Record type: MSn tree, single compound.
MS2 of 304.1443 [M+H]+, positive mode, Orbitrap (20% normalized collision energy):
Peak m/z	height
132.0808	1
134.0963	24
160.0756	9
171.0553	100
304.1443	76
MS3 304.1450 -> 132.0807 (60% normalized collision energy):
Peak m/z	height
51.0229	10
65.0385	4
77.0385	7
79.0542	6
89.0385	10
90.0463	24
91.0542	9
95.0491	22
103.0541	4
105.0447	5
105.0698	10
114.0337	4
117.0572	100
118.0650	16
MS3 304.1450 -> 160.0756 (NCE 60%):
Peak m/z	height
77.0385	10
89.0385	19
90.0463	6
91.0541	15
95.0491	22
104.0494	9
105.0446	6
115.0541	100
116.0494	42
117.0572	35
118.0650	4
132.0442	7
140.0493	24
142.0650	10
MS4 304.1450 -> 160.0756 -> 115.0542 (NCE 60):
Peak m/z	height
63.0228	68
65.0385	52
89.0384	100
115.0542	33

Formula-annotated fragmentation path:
C19H18N3O+ -(C10H8N2O)-> C9H10N+
C19H18N3O+ -(C9H8N2)-> C10H10NO+ -(CH3NO)-> C9H7+
Give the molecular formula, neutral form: C19H17N3O. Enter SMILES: c1cccc2c1N(C(=O)c1cn[nH]c1-c1ccccc1)CC2C.
